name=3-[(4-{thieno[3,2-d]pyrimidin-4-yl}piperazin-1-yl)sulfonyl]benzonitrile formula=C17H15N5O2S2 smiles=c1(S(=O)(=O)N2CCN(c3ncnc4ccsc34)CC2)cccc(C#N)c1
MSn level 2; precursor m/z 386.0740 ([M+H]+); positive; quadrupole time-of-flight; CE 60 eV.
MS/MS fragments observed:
mass:
136.009; 150.025; 151.033; 152.029; 159.067; 164.029; 165.036; 166.044; 176.029; 178.044; 192.060; 219.071
Height:
100; 8; 15; 8; 7; 78; 66; 30; 6; 40; 8; 11
ion:
C6H4N2S+; C7H6N2S+; C7H7N2S+; C6H6N3S+; -; C7H6N3S+; -; C7H8N3S+; C8H6N3S+; C8H8N3S+; C9H10N3S+; C10H11N4S+
